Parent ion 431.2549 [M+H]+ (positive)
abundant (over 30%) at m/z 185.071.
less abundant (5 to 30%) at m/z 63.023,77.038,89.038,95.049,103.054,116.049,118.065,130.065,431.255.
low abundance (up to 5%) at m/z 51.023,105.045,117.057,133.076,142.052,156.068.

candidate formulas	C25H30N6O (-1.1 ppm), C23H40FO2PS (+1.3 ppm), C20H41F2O3PS (-1.4 ppm), C22H39O6P (-1.9 ppm); 45 CHNOPSFCl formulas within 5 ppm
formula	C25H30N6O
diagnostic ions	77.038 = phenyl
smiles	Cc1c(C(=O)N2CC3CN(c4ccc(C(C)(C)C)nn4)CC3C2)cnn1-c1ccccc1
instrument	Orbitrap ID-X, MSn scans merged into one pseudo-MS2
collision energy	stepped or merged NCE 20/40/45/60
